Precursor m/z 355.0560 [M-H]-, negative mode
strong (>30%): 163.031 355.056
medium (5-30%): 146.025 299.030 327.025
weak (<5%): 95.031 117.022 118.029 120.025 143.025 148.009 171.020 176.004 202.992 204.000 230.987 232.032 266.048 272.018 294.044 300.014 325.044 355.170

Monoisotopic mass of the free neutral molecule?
356.0631
Formulas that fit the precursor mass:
C18H13FN2O3S (+0.5 ppm), C23H10F2O2 (-4.5 ppm), C18H10F2N2O4 (+6.8 ppm), C13H11F3N6OS (-9.7 ppm), C7H19ClF2N6O2S2 (-9.8 ppm); 144 CHNOPSFCl formulas within 10 ppm
Provide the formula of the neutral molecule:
C18H13FN2O3S
Annotated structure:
O=C(Nc1nc(-c2ccc3c(c2)OCCO3)cs1)c1ccc(F)cc1
Any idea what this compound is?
N-[4-(2,3-dihydro-1,4-benzodioxin-6-yl)-1,3-thiazol-2-yl]-4-fluorobenzamide
MS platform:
Bruker timsTOF Pro 2
Energy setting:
stepped 20/40/60 eV
Collision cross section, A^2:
187.7
